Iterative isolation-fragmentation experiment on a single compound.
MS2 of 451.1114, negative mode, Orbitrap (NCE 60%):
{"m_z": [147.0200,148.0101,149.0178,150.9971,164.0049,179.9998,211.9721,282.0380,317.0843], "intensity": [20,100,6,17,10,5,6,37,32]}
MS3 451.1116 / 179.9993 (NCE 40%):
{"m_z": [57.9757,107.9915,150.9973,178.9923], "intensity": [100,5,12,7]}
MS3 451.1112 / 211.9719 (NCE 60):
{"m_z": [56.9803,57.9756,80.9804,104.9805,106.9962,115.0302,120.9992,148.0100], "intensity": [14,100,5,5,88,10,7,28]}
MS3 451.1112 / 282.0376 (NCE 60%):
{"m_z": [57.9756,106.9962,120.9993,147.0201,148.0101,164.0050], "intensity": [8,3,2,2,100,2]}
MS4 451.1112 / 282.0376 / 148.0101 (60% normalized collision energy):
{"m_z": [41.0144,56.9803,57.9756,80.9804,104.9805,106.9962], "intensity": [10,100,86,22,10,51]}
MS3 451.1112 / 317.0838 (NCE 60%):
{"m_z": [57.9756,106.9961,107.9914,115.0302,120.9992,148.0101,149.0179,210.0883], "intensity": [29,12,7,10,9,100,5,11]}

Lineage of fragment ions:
C19H23N4O5S2-, minus C12H19N2O3 gives C7H4N2O2S2-
C19H23N4O5S2-, minus C8H11NO3 gives C11H12N3O2S2-, minus C4H8NO2S gives C7H4N2S-
Adduct: [M-H]-
Formula: C19H24N4O5S2
Smiles: COCCN1CC(C(=O)Nc2nc3ccc(S(=O)(=O)N4CCCC4)cc3s2)CC1=O
